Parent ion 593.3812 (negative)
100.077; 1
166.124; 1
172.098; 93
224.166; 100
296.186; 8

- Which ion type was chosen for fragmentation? [2M-H]-
- Neutral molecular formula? C16H27NO4
- What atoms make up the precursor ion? C32H53N2O8-
- Predicted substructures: carboxylic acid; amide
- Compound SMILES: O=C(O)CCN(C(=O)CC1CCCCC1)C1CCOCC1
- Exam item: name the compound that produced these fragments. 3-[2-cyclohexyl-N-(oxan-4-yl)acetamido]propanoic acid
- MS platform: Bruker timsTOF Pro 2
- Collision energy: 60 eV
- Collision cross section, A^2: 255.1
